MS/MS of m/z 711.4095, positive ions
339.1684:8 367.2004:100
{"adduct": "[2M+Na]+", "neutral_mass": "344.2100", "formula": "C20H28N2O3", "precursor_ion": "C40H56N4NaO6+", "fragments": "367.2004 C20H28N2NaO3+, 339.1684 C18H24N2NaO3+", "smiles": "COC(=O)N1CCCN(C(=O)C2(c3cc(C)cc(C)c3)CCC2)CC1", "instrument": "Bruker timsTOF Pro 2", "collision_energy": "60 eV", "ccs": "257.4"}
